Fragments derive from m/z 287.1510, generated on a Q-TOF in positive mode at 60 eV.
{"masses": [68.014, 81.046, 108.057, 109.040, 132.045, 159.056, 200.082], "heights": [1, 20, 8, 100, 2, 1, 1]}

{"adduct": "[M+H]+", "neutral_mass": "286.1430", "candidate_formulas": "C12H19FN4O3 (-1.4 ppm), C15H18N4O2 (+2.6 ppm), C13H23N2O3P (-3.2 ppm), C11H23FO7 (+3.3 ppm), C7H23ClN8S (-6.2 ppm); 22 CHNOPSFCl formulas within 10 ppm", "formula": "C15H18N4O2", "precursor_ion": "C15H19N4O2+", "fragments": "109.040 C5H5N2O+, 108.057 C5H6N3+, 81.046 C4H5N2+", "smiles": "Cn1cnc(C(=O)N2CCN(c3ccccc3O)CC2)c1"}
